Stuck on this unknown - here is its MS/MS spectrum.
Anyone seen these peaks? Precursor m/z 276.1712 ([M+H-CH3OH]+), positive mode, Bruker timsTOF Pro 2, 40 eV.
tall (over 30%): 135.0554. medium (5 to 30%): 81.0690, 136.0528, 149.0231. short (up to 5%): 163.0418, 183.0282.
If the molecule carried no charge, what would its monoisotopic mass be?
307.1896
Major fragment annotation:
135.0554 C7H7N2O+
Loss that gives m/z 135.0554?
C8H15NO
Anyone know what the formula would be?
C16H25N3O3
RDBE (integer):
6
Suggested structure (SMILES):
COC(=O)C(C)(C)NC(=O)c1cc(C2CC2)n(C(C)(C)C)n1
Name:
methyl 2-[(1-tert-butyl-5-cyclopropyl-1H-pyrazol-3-yl)formamido]-2-methylpropanoate
